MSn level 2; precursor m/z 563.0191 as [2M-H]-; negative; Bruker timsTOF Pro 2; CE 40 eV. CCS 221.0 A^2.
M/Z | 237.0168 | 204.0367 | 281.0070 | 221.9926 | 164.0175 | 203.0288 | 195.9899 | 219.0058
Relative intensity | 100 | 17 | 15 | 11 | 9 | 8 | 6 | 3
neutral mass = 282.0133
formula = C11H10N2O3S2
smiles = Cc1cscc1C(=O)NCc1nc(C(=O)O)cs1
